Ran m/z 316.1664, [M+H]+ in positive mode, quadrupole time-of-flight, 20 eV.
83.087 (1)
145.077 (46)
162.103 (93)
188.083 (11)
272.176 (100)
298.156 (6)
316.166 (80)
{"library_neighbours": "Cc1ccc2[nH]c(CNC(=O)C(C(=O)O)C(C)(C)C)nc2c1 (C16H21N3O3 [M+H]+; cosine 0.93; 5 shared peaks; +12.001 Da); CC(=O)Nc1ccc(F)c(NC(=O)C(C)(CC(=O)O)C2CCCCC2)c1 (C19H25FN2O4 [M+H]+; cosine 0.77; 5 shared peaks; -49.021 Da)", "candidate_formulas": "C10H27ClN5O2P (+0.1 ppm), C8H23FN7O3P (+2.3 ppm), C17H21N3O3 (+2.6 ppm); 33 CHNOPSFCl formulas within 10 ppm", "formula": "C17H21N3O3", "neutral_losses": "CO2 (carbon dioxide) to 272.176", "smiles": "Cc1ccc2[nH]c(CNC(=O)C(C(=O)O)C3CCCC3)nc2c1"}
